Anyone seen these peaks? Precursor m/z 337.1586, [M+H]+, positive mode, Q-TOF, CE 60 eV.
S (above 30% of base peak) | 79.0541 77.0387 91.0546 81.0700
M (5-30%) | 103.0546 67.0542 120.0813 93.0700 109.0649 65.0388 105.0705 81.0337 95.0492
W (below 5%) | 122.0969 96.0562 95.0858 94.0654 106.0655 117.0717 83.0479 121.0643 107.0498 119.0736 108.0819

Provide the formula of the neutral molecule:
C17H24N2O3S
Give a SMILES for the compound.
NS(=O)(=O)c1ccc(CCNC2C3CCOC3C23CCC3)cc1
Structure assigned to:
4-[2-({4-oxaspiro[bicyclo[3.2.0]heptane-6,1'-cyclobutan]-7-yl}amino)ethyl]benzene-1-sulfonamide
